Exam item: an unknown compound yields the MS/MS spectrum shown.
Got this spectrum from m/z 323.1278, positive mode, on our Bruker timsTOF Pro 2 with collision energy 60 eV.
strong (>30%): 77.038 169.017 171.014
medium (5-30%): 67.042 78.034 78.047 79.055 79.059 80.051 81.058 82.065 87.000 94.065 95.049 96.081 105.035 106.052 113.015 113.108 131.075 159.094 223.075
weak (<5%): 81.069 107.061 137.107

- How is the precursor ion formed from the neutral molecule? [M+H]+
- Calc. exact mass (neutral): 322.1197
- Which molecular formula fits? C15H19ClN4O2
- Which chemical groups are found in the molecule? amide; lactam; pyrrolidine; pyrazole; aryl chloride
- Please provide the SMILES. CN1CC2CCC(CC1=O)N2C(=O)c1[nH]nc(C2CC2)c1Cl
- What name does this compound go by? (6R)-9-(4-chloro-3-cyclopropyl-1H-pyrazole-5-carbonyl)-3-methyl-3,9-diazabicyclo[4.2.1]nonan-4-one
